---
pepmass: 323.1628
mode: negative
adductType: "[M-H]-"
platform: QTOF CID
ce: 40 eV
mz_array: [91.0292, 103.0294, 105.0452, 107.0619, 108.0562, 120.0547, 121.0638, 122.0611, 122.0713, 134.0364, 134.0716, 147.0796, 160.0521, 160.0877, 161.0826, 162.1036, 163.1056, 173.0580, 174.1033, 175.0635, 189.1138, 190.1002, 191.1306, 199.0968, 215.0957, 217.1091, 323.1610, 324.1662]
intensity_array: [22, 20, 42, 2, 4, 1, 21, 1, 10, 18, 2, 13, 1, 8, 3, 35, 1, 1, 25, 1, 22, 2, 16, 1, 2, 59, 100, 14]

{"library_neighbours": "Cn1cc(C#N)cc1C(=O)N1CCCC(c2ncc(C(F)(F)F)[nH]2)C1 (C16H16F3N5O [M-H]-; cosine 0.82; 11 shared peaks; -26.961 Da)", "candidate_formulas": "C17H20N6O (+0.7 ppm), C22H22F2 (+3.5 ppm), C16H25ClN4O (-5.0 ppm), C10H25N6O4P (+8.0 ppm); 33 CHNOPSFCl formulas within 10 ppm", "formula": "C17H20N6O", "fragments": "217.1091 C11H13N4O-; 189.1138 C10H13N4-; 174.1033 C10H12N3-; 162.1036 C9H12N3-; 134.0364 C6H4N3O-; 105.0452 C6H5N2-; 103.0294 C6H3N2-; 91.0292 C5H3N2-", "smiles": "Cn1cc(C#N)cc1C(=O)N1CCCC(c2n[nH]c(C3CC3)n2)C1"}
